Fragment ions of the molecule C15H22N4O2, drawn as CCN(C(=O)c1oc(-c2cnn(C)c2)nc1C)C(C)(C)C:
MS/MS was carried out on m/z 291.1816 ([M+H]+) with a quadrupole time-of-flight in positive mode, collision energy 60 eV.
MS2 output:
high	108.056 109.041 123.056 [C6H7N2O+]
mid	93.045 95.061 109.077 [C6H9N2+] 120.057 [C6H6N3+] 134.072 [C7H8N3+] 149.059 164.083 [C8H10N3O+]
low	80.038 [C4H4N2+] 81.045 [C4H5N2+] 82.029 [C4H4NO+] 96.045 [C5H6NO+] 107.061 [C6H7N2+] 119.061 [C7H7N2+] 121.040 [C6H5N2O+] 121.064 122.048 [C6H6N2O+] 137.072 [C7H9N2O+]
